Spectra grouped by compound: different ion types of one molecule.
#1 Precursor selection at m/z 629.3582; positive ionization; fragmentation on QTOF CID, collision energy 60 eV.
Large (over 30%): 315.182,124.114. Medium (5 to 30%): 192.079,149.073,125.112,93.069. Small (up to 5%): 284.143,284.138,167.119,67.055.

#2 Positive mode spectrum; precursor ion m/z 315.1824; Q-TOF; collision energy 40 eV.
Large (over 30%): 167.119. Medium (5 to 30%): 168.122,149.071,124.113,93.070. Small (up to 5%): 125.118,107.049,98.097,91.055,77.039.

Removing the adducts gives 314.1755 from 629.3582 as [2M+H]+, 314.1751 from 315.1824 as [M+H]+.
{"formula": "C17H22N4O2", "fragments": "from the [2M+H]+ precursor, 315.182 C17H23N4O2+; 284.138 C16H18N3O2+; 124.114 C8H14N+; 93.069 C7H9+", "smiles": "COc1ccc(-c2nnc(NC3CC4CCC(C3)N4C)o2)cc1"}
